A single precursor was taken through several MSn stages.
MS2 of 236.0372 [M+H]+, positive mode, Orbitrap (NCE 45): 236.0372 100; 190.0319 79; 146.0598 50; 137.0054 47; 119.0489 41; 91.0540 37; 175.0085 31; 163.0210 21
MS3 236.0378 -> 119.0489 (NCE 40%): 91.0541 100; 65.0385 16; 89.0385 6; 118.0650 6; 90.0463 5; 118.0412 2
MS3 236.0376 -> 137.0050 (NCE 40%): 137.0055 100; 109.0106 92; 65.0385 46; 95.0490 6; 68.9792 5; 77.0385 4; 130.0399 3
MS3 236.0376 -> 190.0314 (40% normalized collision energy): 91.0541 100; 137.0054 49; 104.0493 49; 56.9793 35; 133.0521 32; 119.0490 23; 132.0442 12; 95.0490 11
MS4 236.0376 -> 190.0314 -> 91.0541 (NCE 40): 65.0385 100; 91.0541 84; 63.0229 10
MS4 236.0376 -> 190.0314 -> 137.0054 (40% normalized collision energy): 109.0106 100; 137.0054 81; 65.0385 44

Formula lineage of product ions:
C11H10NO3S+ -(CH2O2)-> C10H8NOS+ -(C3HNOS)-> C7H7+
C11H10NO3S+ -(CH2O2)-> C10H8NOS+ -(C3H3N)-> C7H5OS+
Question: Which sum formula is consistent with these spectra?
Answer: C11H9NO3S
Question: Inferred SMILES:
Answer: COc1ccccc1-c1nc(C(=O)O)cs1
